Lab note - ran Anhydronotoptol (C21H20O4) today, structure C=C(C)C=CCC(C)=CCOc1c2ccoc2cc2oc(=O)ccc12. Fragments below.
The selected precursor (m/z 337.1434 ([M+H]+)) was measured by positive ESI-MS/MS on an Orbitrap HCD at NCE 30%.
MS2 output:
+ (below 5%): 135.1165 [C10H15+], 159.0803, 281.0809 [C17H13O4+]
++ (5-30%): 67.0538 [C5H7+], 93.0695 [C7H9+], 107.0852 [C8H11+], 109.1008 [C8H13+], 163.0388, 187.1117, 203.0699
+++ (above 30% of base peak): 203.0338 [C11H7O4+]
